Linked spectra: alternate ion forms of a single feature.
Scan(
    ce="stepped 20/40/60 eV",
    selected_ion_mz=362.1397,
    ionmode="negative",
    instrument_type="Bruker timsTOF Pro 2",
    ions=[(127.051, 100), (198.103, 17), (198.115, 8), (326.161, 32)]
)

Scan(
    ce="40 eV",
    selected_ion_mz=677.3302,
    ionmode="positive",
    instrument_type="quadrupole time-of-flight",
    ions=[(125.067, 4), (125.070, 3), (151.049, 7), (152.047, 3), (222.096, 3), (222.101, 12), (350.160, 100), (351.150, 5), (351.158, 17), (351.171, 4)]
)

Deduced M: 327.1703 from 362.1397 as [M+Cl]-, 327.1705 from 677.3302 as [2M+Na]+.
Molecular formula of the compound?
C17H21N5O2
Top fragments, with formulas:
from the [2M+Na]+ precursor, 350.160 C17H21N5NaO2+
Candidate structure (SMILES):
CCNC(=O)CNC(=O)Nc1c2c(nn1-c1ccccc1)CCC2
